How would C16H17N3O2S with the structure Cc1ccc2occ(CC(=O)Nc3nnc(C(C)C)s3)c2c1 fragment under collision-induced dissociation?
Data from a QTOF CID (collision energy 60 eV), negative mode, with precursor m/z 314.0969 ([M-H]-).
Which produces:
major, over 30%:
115.055 [C9H7-]	143.051 [C10H7O-]	171.045 [C11H7O2-]
moderate, 5 to 30%:
131.051 [C9H7O-]	213.067
minor, up to 5%:
68.002	72.986	128.026
Ion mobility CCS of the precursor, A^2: 181.1
